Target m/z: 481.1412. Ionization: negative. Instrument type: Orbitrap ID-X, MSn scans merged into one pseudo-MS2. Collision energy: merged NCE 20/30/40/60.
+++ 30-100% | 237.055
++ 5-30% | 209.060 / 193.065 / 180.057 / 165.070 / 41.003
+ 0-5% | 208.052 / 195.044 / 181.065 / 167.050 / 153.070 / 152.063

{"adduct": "[M-H]-", "neutral_mass": "482.1478", "candidate_formulas": "C28H22N2O6 (+1.4 ppm), C17H26F3N6O3PS (+1.6 ppm), C26H24F2N2O3S (+1.9 ppm), C15H30ClF2N4O7P (-5.0 ppm); 191 CHNOPSFCl formulas within 5 ppm", "formula": "C28H22N2O6", "fragments": "237.055 C15H9O3-; 209.060 C14H9O2-; 193.065 C14H9O-; 41.003 C2HO-", "class": "Phenylpropanoids and polyketides > Neoflavonoids > Neoflavones", "smiles": "O=C(COc1ccc2c(-c3ccccc3)cc(=O)oc2c1)NC(Cc1c[nH]c2ccccc12)C(=O)O"}
